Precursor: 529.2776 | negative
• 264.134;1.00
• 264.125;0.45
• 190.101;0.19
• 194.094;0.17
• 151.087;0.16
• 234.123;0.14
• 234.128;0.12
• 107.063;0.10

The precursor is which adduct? [2M-H]-. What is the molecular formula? C13H19N3O3. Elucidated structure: N(C(=O)c1n[nH]c2c1CC(C)OC2C)C1(C)COC1. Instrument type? Bruker timsTOF Pro 2. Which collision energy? stepped 20/40/60 eV. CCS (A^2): 235.7.
